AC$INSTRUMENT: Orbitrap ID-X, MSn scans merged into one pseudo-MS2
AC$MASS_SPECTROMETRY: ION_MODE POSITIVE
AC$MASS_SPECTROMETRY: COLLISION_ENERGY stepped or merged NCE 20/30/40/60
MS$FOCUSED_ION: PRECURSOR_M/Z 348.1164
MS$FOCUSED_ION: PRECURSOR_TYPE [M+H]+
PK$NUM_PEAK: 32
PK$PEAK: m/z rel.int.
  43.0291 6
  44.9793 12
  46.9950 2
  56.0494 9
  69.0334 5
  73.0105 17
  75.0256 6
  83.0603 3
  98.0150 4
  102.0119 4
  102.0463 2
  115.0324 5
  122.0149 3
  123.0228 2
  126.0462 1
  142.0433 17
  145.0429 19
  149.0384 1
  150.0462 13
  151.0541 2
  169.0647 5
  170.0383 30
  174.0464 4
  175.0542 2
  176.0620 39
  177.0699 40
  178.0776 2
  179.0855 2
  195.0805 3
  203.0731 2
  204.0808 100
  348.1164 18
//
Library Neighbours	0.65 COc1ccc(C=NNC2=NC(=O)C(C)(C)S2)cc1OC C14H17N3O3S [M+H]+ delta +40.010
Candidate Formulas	C20H17N3OS (-0.3 ppm), C12H21N5O3S2 (+1.6 ppm), C15H20F2NO4P (-2.0 ppm), C22H18ClNO (+4.1 ppm), C14H19ClF5NO (+4.6 ppm); 39 CHNOPSFCl formulas within 5 ppm
Formula	C20H17N3OS
Fragments	204.0808 C15H10N+; 177.0699 C14H9+; 176.0620 C14H8+; 170.0383 C6H8N3OS+; 145.0429 C5H9N2OS+; 142.0433 C5H8N3S+; 73.0105 C3H5S+; 44.9793 CHS+
Groups	thioether; benzene ring
Smiles	C1(CC)SC(NN=Cc2c3ccccc3cc3ccccc23)=NC1=O
